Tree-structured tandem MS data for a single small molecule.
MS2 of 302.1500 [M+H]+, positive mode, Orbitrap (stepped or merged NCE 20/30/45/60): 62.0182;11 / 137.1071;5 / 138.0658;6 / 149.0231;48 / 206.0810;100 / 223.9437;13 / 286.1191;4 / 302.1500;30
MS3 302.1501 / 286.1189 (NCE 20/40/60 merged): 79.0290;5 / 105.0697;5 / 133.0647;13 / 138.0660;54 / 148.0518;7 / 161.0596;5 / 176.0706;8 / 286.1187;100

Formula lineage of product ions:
C16H20N3O3+, minus CH4 gives C15H16N3O3+
Top-ranked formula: C16H19N3O3. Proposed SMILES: Cc1cc(C)n(CC(C)NC(=O)c2ccc3c(c2)OCO3)n1.
